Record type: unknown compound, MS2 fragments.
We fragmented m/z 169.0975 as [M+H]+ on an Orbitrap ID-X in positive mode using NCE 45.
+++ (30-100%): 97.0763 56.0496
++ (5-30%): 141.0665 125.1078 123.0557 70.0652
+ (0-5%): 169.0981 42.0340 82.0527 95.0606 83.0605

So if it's [M+H]+, the molecule itself is 169.0975 - 1.0073 = 168.0902 Da.
2 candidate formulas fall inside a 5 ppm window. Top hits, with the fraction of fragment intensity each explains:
C8H12N2O2 +2.1 ppm, 100%
C5H13FN2O3 -4.7 ppm, 0%
Unlike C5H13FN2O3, C8H12N2O2 can explain m/z 125.1078, namely as C7H13N2+.
Record: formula C8H12N2O2; mass accuracy +2.1 ppm; RDBE 4; chosen by fragment support.
Main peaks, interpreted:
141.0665 C6H9N2O2+, loss of ethylene (C2H4)
125.1078 C7H13N2+, loss of carbon dioxide (CO2)
123.0557 C6H7N2O+, loss of C2H6O
97.0763 C5H9N2+, loss of C3H4O2
Fragmentation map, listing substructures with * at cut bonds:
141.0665 *n1nc(C)c(C(=O)O)c1C
125.1078 *c1c(C)nn(CC)c1C
123.0557 *C(=O)c1c(C)nn(*)c1C
97.0763 *c1c(C)nn(*)c1C
What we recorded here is 1-Ethyl-3,5-dimethyl-1H-pyrazole-4-carboxylic acid, with formula C8H12N2O2 and SMILES CCn1nc(C)c(C(=O)O)c1C.
